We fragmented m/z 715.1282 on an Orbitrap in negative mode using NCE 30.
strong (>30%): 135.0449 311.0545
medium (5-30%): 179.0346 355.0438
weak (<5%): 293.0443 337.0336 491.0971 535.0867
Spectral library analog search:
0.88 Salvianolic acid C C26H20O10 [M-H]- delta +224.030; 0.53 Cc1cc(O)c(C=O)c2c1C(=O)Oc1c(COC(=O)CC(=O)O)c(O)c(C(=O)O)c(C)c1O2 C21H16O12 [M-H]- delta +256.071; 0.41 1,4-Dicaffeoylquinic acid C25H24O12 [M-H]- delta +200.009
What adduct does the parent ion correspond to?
[M-H]-
Which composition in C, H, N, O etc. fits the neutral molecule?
C36H28O16
Determine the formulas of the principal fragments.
535.0867 C27H19O12-; 491.0971 C26H19O10-; 355.0438 C18H11O8-; 311.0545 C17H11O6-; 179.0346 C9H7O4-; 135.0449 C8H7O2-
So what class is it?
Phenylpropanoids and polyketides / 2-arylbenzofuran flavonoids
Classify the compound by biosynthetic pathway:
Shikimates and Phenylpropanoids / Lignans
Structure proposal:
O=C(C=Cc1cc(O)c2oc(-c3ccc(O)c(O)c3)c(C(=O)OC(Cc3ccc(O)c(O)c3)C(=O)O)c2c1)OC(Cc1ccc(O)c(O)c1)C(=O)O
Identify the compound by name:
Schizotenuin A
Q: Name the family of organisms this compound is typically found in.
Lamiaceae
